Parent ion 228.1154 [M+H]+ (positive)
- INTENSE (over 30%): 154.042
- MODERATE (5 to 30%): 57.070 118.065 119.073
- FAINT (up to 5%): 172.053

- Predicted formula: C12H18ClNO
- Class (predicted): Halobenzenes
- Tentative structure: CC(C)(C)NCC(O)c1ccccc1Cl
- Which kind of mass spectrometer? Orbitrap ID-X
- Which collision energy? NCE 30%
